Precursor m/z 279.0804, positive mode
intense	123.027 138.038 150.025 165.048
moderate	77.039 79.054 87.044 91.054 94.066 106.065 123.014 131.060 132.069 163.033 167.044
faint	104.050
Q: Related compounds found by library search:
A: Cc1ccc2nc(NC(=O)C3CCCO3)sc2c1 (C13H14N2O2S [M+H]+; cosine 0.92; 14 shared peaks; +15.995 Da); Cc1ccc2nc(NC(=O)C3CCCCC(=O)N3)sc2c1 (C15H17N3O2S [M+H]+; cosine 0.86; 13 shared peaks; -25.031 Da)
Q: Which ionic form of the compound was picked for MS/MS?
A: [M+H]+
Q: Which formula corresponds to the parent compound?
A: C13H14N2O3S
Q: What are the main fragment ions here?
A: 165.048 C8H9N2S+; 150.025 C7H6N2S+; 77.039 C6H5+
Q: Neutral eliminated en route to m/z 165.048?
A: C5H6O3
Q: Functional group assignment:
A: carboxylic acid, amide, benzene ring, thiazole
Q: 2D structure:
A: c1cc2nc(NC(=O)CCCC(=O)O)sc2cc1C
Q: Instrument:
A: Bruker timsTOF Pro 2
Q: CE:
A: 60 eV
Q: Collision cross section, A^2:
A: 160.3
